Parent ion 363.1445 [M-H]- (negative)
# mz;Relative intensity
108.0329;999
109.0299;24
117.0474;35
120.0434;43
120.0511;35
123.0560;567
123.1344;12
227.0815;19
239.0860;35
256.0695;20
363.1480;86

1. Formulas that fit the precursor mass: C12H21FN6O6 (+3.1 ppm), C20H20N4O3 (-4.8 ppm), C13H28ClF2N2O3P (+6.5 ppm); 84 CHNOPSFCl formulas within 10 ppm
2. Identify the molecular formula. C20H20N4O3
3. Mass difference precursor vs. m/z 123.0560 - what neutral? C14H12N2O2
4. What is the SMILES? COc1ccc(NC(=O)NCc2ccc(OCc3cccnc3)cc2)cn1
5. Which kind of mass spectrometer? Bruker timsTOF Pro 2
6. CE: stepped 20/40/60 eV
7. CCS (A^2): 206.6
